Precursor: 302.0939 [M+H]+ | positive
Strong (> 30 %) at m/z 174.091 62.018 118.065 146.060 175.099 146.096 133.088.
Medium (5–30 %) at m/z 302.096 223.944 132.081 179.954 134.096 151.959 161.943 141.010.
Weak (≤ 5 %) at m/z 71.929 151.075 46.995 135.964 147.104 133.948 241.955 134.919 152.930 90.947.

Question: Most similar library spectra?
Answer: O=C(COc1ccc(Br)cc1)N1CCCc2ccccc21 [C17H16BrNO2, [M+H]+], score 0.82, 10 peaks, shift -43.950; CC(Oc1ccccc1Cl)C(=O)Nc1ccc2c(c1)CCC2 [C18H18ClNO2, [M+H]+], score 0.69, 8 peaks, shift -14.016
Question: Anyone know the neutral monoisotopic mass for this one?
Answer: 301.0870
Question: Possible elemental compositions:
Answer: C17H16ClNO2 (-1.1 ppm), C10H16ClN7S (-3.4 ppm), C13H17FNO4P (-4.3 ppm); 23 CHNOPSFCl formulas within 5 ppm
Question: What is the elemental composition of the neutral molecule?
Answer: C17H16ClNO2
Question: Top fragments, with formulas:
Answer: 175.099 C11H13NO+; 174.091 C11H12NO+; 146.096 C10H12N+; 146.060 C9H8NO+; 118.065 C8H8N+
Question: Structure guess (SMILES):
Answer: O=C(COc1ccccc1Cl)N1CCCc2ccccc21
Question: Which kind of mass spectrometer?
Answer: Orbitrap ID-X
Question: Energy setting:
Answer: 30% (normalized)
